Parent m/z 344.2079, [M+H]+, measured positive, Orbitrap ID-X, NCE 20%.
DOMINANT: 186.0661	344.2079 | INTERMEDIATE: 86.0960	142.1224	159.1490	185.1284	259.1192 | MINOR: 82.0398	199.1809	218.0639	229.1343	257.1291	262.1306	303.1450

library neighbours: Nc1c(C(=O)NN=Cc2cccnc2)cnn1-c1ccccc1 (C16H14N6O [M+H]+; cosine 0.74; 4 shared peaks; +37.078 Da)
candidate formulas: C18H25N5O2 (-0.6 ppm), C15H29ClF3N3 (+1.2 ppm), C13H26ClN9 (+1.9 ppm), C17H29NO6 (+3.3 ppm), C12H31Cl2N7 (-3.4 ppm); 14 CHNOPSFCl formulas within 5 ppm
formula: C18H25N5O2
fragments: 186.0661 C10H8N3O+; 185.1284 C9H17N2O2+; 159.1490 C8H19N2O+
smiles: COCCN1CCC(NC(=O)c2cnn(-c3ccccc3)c2N)CC1
